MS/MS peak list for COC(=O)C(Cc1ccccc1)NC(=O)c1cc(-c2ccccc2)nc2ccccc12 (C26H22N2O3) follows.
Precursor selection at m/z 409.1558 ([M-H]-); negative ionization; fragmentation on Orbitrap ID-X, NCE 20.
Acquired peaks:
[409.1544, 30]
[377.1283, 100]
[349.1325, 3]
[333.1380, 8]
[318.0998, 13]
[204.0821, 2]
[204.0655, 5]
[189.0426, 10]
